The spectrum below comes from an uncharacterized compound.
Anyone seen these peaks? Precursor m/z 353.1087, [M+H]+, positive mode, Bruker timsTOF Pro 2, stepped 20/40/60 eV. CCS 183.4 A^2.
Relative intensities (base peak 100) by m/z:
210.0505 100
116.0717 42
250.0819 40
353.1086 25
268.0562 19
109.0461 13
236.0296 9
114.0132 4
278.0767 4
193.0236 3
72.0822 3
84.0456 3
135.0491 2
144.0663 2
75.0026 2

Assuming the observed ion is [M+H]+, M is 353.1087 - 1.0073 = 352.1014 Da.
formula_candidates=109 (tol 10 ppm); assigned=C15H17FN4O3S; error=+2.5 ppm; rdbe=9
Sub-formulas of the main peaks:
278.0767 C13H13FN3OS+, loss of C2H5NO2
250.0819 C12H13FN3S+, loss of C3H5NO3
236.0296 C10H7FN3OS+, loss of C5H11NO2
210.0505 C9H9FN3S+, loss of C6H9NO3
116.0717 C5H10NO2+, loss of C10H8FN3OS
109.0461 C7H6F+, loss of C8H12N4O3S; fluorobenzyl
The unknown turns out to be methyl N-[1-({5-[(3-fluorophenyl)methyl]-1,3,4-thiadiazol-2-yl}carbamoyl)-1-methylethyl]carbamate; its formula is C15H17FN4O3S and its SMILES is O(C)C(=O)NC(C)(C)C(=O)Nc1nnc(Cc2cccc(F)c2)s1.
